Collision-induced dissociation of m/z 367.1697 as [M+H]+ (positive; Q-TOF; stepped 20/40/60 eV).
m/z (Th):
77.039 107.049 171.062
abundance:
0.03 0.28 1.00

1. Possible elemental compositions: C16H20F2N6O2 (+2.3 ppm), C13H24ClF5N4 (+4.0 ppm), C11H18F4N10 (-7.6 ppm); 74 CHNOPSFCl formulas within 10 ppm
2. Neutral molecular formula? C16H20F2N6O2
3. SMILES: O=C(Cn1cnnn1)N1CCN(Cc2ccc(OCC(F)F)cc2)CC1
